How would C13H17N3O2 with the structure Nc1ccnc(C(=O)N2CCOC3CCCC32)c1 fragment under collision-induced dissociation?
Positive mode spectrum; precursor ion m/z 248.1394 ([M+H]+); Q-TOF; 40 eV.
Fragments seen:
66.0345 26 "C4H4N+" / 93.0453 999 "C5H5N2+" / 110.0971 30 "C7H12N+" / 111.0557 38 / 120.0562 71 "C6H6N3+" / 121.0400 74 "C6H5N2O+" / 139.0506 34 / 164.0825 56 "C8H10N3O+"
Ion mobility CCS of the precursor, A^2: 160.0
